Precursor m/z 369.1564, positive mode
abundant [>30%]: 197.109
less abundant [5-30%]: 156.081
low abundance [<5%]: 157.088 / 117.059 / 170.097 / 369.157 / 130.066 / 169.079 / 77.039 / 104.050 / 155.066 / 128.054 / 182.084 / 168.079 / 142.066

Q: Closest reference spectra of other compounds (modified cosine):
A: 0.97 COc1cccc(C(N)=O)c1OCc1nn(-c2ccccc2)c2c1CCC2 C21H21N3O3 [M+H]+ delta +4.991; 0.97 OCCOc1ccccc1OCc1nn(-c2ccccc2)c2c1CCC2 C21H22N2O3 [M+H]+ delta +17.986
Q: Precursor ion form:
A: [M+H]+
Q: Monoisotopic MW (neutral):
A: 368.1485
Q: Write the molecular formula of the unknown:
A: C19H20N4O4
Q: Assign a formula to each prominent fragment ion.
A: 197.109 C13H13N2+
Q: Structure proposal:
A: O=C1NC(=O)C(CCC(=O)OCc2nn(-c3ccccc3)c3c2CCC3)N1
Q: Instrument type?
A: Bruker timsTOF Pro 2
Q: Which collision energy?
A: stepped 20/40/60 eV
Q: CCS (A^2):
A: 184.9
